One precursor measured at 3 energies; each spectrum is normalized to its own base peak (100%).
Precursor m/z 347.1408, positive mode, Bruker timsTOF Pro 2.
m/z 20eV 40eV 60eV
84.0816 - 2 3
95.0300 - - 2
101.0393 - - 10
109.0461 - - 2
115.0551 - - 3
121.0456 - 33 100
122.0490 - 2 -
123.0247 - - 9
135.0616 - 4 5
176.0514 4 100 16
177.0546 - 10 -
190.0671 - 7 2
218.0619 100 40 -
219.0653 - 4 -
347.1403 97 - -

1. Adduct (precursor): [M+H]+
2. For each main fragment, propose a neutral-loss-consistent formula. 218.0619 C12H9FNO2+; 176.0514 C10H7FNO+
3. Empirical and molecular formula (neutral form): C18H19FN2O4
4. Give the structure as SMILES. n1cc(-c2ccc(F)cc2)oc1CCC(=O)N1CCC(C)(C(=O)O)C1
